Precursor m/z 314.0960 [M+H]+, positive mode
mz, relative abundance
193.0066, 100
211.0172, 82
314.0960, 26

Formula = C16H15N3O2S
Groups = amide, benzene ring, thiazole, pyrimidine
Smiles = O=c1c(C(=O)N(CC)c2ccccc2)cnc2scc(C)n12
Instrument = Orbitrap ID-X
Collision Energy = NCE 15%
